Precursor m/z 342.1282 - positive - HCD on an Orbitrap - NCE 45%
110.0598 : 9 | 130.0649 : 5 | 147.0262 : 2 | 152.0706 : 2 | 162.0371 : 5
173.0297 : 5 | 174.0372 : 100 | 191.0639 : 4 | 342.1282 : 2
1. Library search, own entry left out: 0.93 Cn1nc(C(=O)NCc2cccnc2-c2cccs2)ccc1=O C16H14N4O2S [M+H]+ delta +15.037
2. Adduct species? [M+H]+
3. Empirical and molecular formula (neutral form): C18H19N3O2S
4. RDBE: 11
5. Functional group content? amide, pyridine, thiophene
6. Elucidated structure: Cc1noc(C)c1CCC(=O)NCc1cccnc1-c1cccs1
